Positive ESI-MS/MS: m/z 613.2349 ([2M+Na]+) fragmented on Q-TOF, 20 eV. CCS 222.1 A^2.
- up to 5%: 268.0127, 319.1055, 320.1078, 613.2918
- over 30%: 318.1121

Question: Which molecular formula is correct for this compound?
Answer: C15H18FNO4
